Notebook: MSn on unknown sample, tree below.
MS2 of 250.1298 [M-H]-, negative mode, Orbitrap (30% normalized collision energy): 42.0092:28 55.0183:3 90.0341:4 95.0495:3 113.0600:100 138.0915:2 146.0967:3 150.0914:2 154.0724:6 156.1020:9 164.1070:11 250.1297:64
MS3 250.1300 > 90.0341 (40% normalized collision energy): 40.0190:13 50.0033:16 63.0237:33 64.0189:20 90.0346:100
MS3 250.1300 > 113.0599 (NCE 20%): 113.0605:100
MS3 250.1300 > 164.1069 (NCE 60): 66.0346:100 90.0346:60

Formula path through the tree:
C11H16N5O2- -(C5H12N4O2)-> C6H4N-
C11H16N5O2- -(C5H7N5)-> C6H9O2-
{"formula": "C11H17N5O2", "smiles": "CC1(C)CC1C(=O)N1CCOC(c2nn[nH]n2)C1"}
